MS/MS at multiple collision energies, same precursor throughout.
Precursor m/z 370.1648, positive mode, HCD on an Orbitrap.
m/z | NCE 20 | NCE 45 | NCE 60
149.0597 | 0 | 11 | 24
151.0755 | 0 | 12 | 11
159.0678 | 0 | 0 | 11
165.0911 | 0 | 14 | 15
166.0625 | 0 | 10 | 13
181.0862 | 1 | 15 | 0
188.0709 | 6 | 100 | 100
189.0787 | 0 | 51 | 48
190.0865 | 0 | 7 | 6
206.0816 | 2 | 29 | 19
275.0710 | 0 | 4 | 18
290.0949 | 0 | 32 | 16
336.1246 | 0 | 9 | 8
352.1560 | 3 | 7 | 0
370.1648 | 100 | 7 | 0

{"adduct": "[M+H]+", "formula": "C21H23NO5", "class": "Alkaloids and derivatives > Protopine alkaloids", "name": "Allocryptopine", "smiles": "COc1ccc2c(c1OC)CN(C)CCc1cc3c(cc1C(=O)C2)OCO3", "reported_from": "Glaucium corniculatum, Eschscholzia californica, Corydalis yanhusuo, Chelidonium majus and others"}
